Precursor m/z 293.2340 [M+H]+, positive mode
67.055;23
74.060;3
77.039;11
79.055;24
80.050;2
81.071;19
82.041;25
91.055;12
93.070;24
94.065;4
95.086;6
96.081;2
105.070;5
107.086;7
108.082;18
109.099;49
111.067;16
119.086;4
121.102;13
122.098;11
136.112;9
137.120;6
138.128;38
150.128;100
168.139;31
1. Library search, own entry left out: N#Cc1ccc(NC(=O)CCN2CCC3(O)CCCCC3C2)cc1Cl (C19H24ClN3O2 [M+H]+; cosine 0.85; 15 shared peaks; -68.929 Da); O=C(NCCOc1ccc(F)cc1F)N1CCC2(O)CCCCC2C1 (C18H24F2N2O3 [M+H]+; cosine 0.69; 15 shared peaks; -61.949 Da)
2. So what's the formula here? C16H28N4O
3. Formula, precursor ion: C16H29N4O+
4. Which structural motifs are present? alcohol; tertiary amine; piperidine
5. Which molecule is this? 2-[(1-tert-butyl-1H-1,2,4-triazol-5-yl)methyl]-decahydroisoquinolin-4a-ol
6. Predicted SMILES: C(c1ncnn1C(C)(C)C)N1CCC2(O)CCCCC2C1
7. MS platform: Bruker timsTOF Pro 2
8. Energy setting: 60 eV
9. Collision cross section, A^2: 174.2
